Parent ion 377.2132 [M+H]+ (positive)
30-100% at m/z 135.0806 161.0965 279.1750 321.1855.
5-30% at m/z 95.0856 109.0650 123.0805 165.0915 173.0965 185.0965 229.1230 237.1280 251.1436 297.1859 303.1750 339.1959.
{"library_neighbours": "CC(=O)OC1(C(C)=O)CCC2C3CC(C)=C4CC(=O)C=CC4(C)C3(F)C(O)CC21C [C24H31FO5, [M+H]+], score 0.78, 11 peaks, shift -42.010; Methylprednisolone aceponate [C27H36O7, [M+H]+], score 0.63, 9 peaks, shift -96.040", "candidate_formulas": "C19H30F2O5 (-0.6 ppm), C22H29FO4 (+2.5 ppm), C20H34F2S2 (-2.9 ppm); 26 CHNOPSFCl formulas within 5 ppm", "formula": "C22H29FO4", "fragments": "321.1855 C22H25O2+, 279.1750 C17H24FO2+, 251.1436 C18H19O+, 161.0965 C11H13O+, 135.0806 C9H11O+", "instrument": "Orbitrap ID-X", "collision_energy": "20% (normalized)"}
